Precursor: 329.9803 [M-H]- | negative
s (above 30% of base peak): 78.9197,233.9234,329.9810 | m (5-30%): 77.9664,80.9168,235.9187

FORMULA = C12H14BrNO3S
FRAGMENTS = 233.9234 C6H5BrNO2S-, 78.9197 Br-, 77.9664 NO2S-
DIAGNOSTIC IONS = 78.9197 = bromide
SMILES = O=S(=O)(NC1C=CC(CO)C1)c1ccccc1Br
INSTRUMENT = Bruker timsTOF Pro 2
COLLISION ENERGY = stepped 20/40/60 eV
CCS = 160.1
